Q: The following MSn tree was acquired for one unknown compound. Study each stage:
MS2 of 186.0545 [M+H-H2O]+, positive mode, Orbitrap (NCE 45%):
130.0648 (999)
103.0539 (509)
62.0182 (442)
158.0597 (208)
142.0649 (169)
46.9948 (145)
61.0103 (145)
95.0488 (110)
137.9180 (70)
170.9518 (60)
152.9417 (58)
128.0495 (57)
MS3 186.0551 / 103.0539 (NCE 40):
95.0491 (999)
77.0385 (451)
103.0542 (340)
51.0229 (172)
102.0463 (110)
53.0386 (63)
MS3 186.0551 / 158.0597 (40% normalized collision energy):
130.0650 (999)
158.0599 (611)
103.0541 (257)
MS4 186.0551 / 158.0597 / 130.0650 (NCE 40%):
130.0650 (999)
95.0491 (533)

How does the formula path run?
C11H8NO2+, minus CO gives C10H8NO+, minus CO gives C9H8N+
Formula: C11H9NO3
Smiles: Cc1cccc2c(=O)c(C(=O)O)c[nH]c12
